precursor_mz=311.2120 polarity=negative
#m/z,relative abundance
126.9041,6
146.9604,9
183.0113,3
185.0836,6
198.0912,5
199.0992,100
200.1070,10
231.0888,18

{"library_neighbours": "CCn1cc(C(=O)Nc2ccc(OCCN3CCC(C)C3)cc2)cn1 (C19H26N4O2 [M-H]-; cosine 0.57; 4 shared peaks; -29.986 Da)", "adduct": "[M-H]-", "candidate_formulas": "C15H28F4N2 (+1.3 ppm), C10H26F2N8O (-1.6 ppm), C13H25FN8 (+2.1 ppm), C20H28N2O (-2.8 ppm), C12H30ClFN6 (-3.8 ppm)", "formula": "C20H28N2O", "precursor_ion": "C20H27N2O-", "fragments": "200.1070 C13H14NO-, 199.0992 C13H13NO-, 198.0912 C13H12NO-, 185.0836 C12H11NO-", "smiles": "CCc1ccc2[nH]c(C)c(CN3CCCCC3CC)c(=O)c2c1", "instrument": "Orbitrap ID-X", "collision_energy": "NCE 60"}
